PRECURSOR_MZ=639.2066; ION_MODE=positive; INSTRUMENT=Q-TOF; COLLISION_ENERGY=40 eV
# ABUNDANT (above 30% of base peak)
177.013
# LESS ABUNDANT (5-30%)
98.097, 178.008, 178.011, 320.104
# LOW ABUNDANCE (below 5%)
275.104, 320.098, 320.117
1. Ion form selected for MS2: [2M+H]+
2. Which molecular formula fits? C15H17N3O3S
3. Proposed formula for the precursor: C30H35N6O6S2+
4. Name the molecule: 4-methyl-1-[5-(1H-pyrazol-3-yl)thiophene-2-carbonyl]piperidine-2-carboxylic acid
5. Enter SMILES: CC1CCN(C(=O)c2ccc(-c3cc[nH]n3)s2)C(C(=O)O)C1
